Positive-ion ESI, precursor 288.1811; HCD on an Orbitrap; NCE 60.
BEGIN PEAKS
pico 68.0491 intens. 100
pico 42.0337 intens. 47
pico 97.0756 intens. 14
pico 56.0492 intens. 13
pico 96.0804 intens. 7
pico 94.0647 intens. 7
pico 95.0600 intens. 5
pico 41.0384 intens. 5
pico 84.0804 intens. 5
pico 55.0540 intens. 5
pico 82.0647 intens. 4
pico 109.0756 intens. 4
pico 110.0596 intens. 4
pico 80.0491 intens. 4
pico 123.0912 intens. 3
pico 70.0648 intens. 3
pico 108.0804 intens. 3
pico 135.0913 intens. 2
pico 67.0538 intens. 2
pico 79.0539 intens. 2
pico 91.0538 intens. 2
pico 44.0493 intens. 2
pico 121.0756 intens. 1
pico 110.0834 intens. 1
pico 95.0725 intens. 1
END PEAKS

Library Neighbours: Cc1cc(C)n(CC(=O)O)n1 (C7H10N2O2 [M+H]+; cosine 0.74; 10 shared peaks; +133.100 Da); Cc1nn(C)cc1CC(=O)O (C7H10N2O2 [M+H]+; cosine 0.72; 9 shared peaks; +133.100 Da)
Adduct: [M+H]+
Formula: C15H21N5O
Diagnostic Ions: 84.0804 = tetrahydropyridinium (piperidine type)
Groups: tertiary amine, pyridine, piperidine
Smiles: Cc1cccnc1OC1CCN(Cc2cn(C)nn2)CC1
